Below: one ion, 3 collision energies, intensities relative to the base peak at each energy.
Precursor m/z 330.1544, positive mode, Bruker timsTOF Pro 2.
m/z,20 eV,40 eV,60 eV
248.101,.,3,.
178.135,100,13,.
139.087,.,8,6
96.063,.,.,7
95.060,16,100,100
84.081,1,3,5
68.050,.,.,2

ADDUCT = [M+H]+
FORMULA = C14H18F3N5O
SMILES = Cn1nccc1CN1CCCCC1c1nnc(CC(F)(F)F)o1
NAME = 1-[(1-methyl-1H-pyrazol-5-yl)methyl]-2-[5-(2,2,2-trifluoroethyl)-1,3,4-oxadiazol-2-yl]piperidine
